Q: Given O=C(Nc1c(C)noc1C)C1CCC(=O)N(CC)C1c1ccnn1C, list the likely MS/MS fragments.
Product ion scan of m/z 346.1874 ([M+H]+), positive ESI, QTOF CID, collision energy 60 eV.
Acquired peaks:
147.0561 81 C8H7N2O+
126.0920 23 C7H12NO+
121.0767 37 C7H9N2+
119.0612 27 C7H7N2+
105.0453 31 C6H5N2+
98.0607 87 C5H8NO+
95.0614 19 C5H7N2+
94.0659 23 C6H8N+
92.0501 31 C6H6N+
84.0813 21 C5H10N+
83.0615 100 C4H7N2+
80.0507 52 C5H6N+
CCS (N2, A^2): 186.4
